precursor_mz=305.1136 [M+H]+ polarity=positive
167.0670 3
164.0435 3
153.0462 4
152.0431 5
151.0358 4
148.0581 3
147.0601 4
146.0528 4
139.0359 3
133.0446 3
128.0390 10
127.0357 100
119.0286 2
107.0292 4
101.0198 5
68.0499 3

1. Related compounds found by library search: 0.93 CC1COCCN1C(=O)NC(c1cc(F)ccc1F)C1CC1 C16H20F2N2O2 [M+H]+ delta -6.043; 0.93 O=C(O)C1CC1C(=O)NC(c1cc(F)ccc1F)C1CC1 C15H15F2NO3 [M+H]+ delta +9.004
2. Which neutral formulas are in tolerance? C13H18F2N2O2S (+2.0 ppm), C18H21ClS (+3.5 ppm), C12H23ClF2O2S (-4.0 ppm), C8H19ClF2N6S (+4.8 ppm); 50 CHNOPSFCl formulas within 10 ppm
3. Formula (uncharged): C13H18F2N2O2S
4. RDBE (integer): 5
5. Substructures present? sulfonamide; benzene ring; piperidine; aryl fluoride
6. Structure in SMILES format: CN(C)S(=O)(=O)N1CCCC(c2cc(F)ccc2F)C1
7. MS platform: Bruker timsTOF Pro 2
8. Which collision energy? 60 eV
9. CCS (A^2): 162.5
